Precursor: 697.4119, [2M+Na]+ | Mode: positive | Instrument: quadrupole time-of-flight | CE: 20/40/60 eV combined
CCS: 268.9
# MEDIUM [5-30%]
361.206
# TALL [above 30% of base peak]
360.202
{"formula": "C16H27N5O3", "fragments": "360.202 C16H27N5NaO3+"}
